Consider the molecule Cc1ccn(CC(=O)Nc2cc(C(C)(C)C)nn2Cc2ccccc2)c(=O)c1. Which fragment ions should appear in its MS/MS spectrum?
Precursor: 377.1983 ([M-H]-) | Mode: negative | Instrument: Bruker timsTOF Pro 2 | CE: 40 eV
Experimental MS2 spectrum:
```text
92.051 (Intensität 11) [C6H6N-]
95.050 (Intensität 5)
108.046 (Intensität 75) [C6H6NO-]
122.061 (Intensität 95) [C7H8NO-]
137.096 (Intensität 56)
148.040 (Intensität 16) [C8H6NO2-]
164.083 (Intensität 41) [C8H10N3O-]
226.135 (Intensität 4) [C14H16N3-]
228.151 (Intensität 40) [C14H18N3-]
254.130 (Intensität 18) [C15H16N3O-]
319.193 (Intensität 5) [C20H23N4-]
377.199 (Intensität 100) [C22H25N4O2-]
```
CCS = 201.2
